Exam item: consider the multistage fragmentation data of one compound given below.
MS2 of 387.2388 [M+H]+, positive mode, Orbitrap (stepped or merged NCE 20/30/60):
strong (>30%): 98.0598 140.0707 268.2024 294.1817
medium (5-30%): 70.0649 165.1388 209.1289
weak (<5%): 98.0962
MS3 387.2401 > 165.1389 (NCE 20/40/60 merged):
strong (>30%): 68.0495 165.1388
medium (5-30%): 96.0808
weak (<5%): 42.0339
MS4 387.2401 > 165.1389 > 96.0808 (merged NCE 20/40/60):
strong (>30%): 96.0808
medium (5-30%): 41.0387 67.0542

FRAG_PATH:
C21H31N4O3+ -(C11H14N2O3)-> C10H17N2+ -(C4H7N)-> C6H10N+
MolecularFormula: C21H30N4O3. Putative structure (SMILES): O=C(Nc1ccccc1)N1CCC(CN(C)C(=O)CCN2CCCC2=O)CC1.
